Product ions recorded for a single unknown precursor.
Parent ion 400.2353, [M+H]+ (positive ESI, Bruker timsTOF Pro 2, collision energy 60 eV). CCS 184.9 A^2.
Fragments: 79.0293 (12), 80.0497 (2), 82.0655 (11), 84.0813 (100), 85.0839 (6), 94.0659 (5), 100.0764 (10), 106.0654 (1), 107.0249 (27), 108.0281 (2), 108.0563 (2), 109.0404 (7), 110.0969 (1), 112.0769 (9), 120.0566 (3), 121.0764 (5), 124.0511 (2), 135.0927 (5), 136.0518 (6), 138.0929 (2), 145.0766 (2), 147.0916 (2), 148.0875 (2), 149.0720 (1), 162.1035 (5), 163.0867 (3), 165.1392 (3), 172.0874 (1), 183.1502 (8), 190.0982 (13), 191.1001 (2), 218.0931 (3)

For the [M+H]+ case the neutral comes to 400.2353 - 1.0073 = 399.2280 Da.
With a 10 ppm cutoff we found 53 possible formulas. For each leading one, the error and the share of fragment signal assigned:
C21H29N5O3 +2.5 ppm, 98%
C15H30N9O2P +5.0 ppm, 97%
C16H27F2N9O -6.6 ppm, 97%
Chosen: C21H29N5O3. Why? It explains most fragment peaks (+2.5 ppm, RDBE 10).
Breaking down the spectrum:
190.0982 C10H12N3O+, loss of C11H18N2O2
112.0769 C6H10NO+, loss of C15H20N4O2
107.0249 C5H3N2O+, loss of C16H27N3O2
100.0764 C5H10NO+, loss of C16H20N4O2
84.0813 C5H10N+, loss of C16H20N4O3; tetrahydropyridinium (piperidine type)
82.0655 C5H8N+, loss of C16H22N4O3
79.0293 C4H3N2+, loss of C17H27N3O3
Verdict: Cc1nc(C#N)c(N2CCC(C(=O)N3CCCC(N4CCCCC4=O)C3)CC2)o1 (formula C21H29N5O3).
